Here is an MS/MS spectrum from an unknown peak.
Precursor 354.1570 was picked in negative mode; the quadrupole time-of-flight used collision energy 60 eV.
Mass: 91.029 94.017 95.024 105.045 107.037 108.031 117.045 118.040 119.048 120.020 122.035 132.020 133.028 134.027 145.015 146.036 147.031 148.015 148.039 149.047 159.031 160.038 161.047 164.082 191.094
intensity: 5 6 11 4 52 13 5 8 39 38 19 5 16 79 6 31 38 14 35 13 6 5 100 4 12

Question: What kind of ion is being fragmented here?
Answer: [M-H]-
Question: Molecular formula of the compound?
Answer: C18H21N5O3
Question: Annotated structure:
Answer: c1(N(CCC)CC(=O)Nc2ccccc2OC)ncnc2onc(C)c12
